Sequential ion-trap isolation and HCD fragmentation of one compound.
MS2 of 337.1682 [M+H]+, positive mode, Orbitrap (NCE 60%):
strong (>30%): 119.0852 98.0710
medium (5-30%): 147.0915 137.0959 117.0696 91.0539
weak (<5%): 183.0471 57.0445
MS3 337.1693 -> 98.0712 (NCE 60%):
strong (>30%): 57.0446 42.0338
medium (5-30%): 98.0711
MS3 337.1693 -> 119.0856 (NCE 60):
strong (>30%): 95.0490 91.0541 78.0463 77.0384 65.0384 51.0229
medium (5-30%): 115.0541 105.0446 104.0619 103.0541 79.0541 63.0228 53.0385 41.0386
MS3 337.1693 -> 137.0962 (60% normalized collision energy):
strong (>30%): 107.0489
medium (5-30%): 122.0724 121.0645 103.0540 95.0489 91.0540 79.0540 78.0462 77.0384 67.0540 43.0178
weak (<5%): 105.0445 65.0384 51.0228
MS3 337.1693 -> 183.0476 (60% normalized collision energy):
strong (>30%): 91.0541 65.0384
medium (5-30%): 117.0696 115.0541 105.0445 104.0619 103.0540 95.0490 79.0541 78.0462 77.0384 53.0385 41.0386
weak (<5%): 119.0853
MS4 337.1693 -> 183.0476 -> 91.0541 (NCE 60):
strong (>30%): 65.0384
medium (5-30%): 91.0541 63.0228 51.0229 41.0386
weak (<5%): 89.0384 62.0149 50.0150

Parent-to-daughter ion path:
C16H25N4O2S+ -(C12H17NO2S)-> C4H8N3+
C16H25N4O2S+ -(C7H14N4O2S)-> C9H11+
C16H25N4O2S+ -(C7H14N4)-> C9H11O2S+
formula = C16H24N4O2S
smiles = c1c(C)cc(C)c(S(=O)(=O)NCC(C)n2nc(C)nc2C)c1C
